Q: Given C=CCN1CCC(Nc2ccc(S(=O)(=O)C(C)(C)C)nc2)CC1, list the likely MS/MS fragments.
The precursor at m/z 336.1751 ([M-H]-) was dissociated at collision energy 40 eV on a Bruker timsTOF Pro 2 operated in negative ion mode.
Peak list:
91.0313 ... 11 "C5H3N2-"
108.0316 ... 2
134.0484 ... 5
147.0563 ... 10
190.0989 ... 3
215.1427 ... 100
216.1548 ... 2
231.1377 ... 49
336.1752 ... 4 "C17H26N3O2S-"
CCS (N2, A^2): 190.2
